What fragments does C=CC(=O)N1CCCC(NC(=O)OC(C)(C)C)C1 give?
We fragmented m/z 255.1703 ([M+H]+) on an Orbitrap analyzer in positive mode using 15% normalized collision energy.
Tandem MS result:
strong (>30%): 155.118
medium (5-30%): 138.091 199.108
